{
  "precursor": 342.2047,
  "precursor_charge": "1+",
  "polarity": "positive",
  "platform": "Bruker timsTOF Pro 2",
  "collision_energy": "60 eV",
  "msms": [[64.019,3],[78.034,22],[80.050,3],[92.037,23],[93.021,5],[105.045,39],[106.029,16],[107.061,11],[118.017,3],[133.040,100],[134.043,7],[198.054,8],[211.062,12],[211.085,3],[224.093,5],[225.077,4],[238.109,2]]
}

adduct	[M+H]+
formula	C17H23N7O
smiles	CC(Cc1cc(NC(=O)c2cnc3c(c2)nnn3C)[nH]n1)C(C)(C)C
